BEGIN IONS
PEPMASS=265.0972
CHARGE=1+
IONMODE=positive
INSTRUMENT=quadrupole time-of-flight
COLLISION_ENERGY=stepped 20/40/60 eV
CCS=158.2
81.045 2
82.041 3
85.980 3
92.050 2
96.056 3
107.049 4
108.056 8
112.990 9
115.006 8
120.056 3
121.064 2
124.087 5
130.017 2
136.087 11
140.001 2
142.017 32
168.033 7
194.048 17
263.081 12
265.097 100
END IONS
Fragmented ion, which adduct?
[M+H]+
Enter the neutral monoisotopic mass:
264.0890
Formulas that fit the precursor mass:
C11H13ClN6 (+3.4 ppm), C15H17ClO2 (-6.8 ppm), C9H17FN4S2 (+7.8 ppm); 25 CHNOPSFCl formulas within 10 ppm
Formula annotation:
C11H13ClN6
Major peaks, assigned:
194.048 C9H9ClN3+, 142.017 C5H5ClN3+, 136.087 C7H10N3+, 112.990 C4H2ClN2+, 108.056 C5H6N3+
Contained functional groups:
piperidine, pyrimidine, aryl chloride
Give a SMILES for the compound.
Clc1cnc(N2CCC(c3nnc[nH]3)CC2)nc1
Compound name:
5-chloro-2-[4-(4H-1,2,4-triazol-3-yl)piperidin-1-yl]pyrimidine
